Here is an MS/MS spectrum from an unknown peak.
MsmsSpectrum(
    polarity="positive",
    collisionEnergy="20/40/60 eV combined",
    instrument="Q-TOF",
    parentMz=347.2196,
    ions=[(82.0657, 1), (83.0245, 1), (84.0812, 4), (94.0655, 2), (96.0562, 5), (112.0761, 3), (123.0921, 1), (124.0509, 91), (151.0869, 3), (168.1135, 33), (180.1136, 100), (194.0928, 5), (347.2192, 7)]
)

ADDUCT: [M+H]+
FORMULA: C17H26N6O2
SMILES: CCC(C)n1nc(NC(=O)N2CCC(c3nc(C)no3)CC2)cc1C
NAME: N-[1-(butan-2-yl)-5-methyl-1H-pyrazol-3-yl]-4-(3-methyl-1,2,4-oxadiazol-5-yl)piperidine-1-carboxamide
